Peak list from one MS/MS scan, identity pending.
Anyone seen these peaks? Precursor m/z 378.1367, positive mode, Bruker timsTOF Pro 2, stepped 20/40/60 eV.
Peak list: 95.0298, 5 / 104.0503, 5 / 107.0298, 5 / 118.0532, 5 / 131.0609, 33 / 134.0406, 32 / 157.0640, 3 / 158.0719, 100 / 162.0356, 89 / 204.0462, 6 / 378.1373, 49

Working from [M+H]+: M = 378.1367 - 1.0073 = 377.1294 Da.
The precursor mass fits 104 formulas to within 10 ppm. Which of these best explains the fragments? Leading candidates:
C12H18ClF2N9O +0.9 ppm, 100%
C11H18F2N9O2P +1.4 ppm, 100%
C17H17F2N5O3 -1.4 ppm, 100%
C20H16FN5O2 +1.6 ppm, 100%
C18H21FN3O3P -2.7 ppm, 100%
Tied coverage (C20H16FN5O2 / C17H17F2N5O3). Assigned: C20H16FN5O2 | +1.6 ppm | RDBE 15
Explained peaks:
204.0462 C11H7FNO2+, loss of C9H10N4
162.0356 C9H5FNO+, loss of C11H12N4O
134.0406 C8H5FN+, loss of C12H12N4O2
95.0298 C6H4F+, loss of C14H13N5O2
Possible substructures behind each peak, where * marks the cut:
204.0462 *C(=O)c1c(-c2ccc(F)cc2)noc1C
162.0356 *c1onc(-c2ccc(F)cc2)c1*
95.0298 *c1ccc(F)cc1
Which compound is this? 3-(4-fluorophenyl)-5-methyl-N-{[2-(1H-pyrazol-1-yl)pyridin-3-yl]methyl}-1,2-oxazole-4-carboxamide, C20H16FN5O2, SMILES Cc1onc(-c2ccc(F)cc2)c1C(=O)NCc1cccnc1-n1cccn1.
